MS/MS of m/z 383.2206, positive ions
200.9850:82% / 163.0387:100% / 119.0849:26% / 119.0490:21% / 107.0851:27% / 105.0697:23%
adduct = [M+H-H2O]+
candidate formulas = C10H26F6N10 (-1.8 ppm), C24H32O5 (-2.7 ppm), C12H30ClFN10O2 (+3.3 ppm); 36 CHNOPSFCl formulas within 5 ppm
formula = C24H32O5
fragments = 163.0387 C9H7O3+; 119.0849 C9H11+; 107.0851 C8H11+
np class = Shikimates and Phenylpropanoids > Coumarins > Simple coumarins
groups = alcohol, benzene ring
smiles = CC1(O)CCC2C(C)(C)C(O)CCC2(C)C1COc1ccc2ccc(=O)oc2c1
name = 7-[(2,6-dihydroxy-2,5,5,8a-tetramethyl-3,4,4a,6,7,8-hexahydro-1H-naphthalen-1-yl)methoxy]chromen-2-one
instrument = Orbitrap ID-X
collision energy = NCE 60
